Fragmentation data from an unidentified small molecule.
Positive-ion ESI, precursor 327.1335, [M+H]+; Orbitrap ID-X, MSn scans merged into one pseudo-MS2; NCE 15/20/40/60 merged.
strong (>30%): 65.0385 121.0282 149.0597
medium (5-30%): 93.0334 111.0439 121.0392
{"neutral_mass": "326.1267", "fragments": "149.0597 C9H9O2+; 121.0282 C7H5O2+; 65.0385 C5H5+", "formula": "C18H18N2O4", "smiles": "CCOc1ccc(C(=O)NN2C(=O)C3C4C=CC(C4)C3C2=O)cc1", "name": "N-(3,5-dioxo-4-azatricyclo[5.2.1.0~2,6~]dec-8-en-4-yl)-4-ethoxybenzamide"}
